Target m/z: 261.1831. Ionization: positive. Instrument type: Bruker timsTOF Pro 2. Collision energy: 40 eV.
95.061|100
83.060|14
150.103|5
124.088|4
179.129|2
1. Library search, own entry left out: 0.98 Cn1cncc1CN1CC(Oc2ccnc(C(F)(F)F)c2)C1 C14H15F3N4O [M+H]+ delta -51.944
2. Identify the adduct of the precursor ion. [M+H]+
3. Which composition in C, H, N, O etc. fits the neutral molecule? C13H20N6
4. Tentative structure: CCc1nc2n(n1)CC(NCc1cncn1C)CC2
5. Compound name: 2-ethyl-N-[(1-methyl-1H-imidazol-5-yl)methyl]-5H,6H,7H,8H-[1,2,4]triazolo[1,5-a]pyridin-6-amine
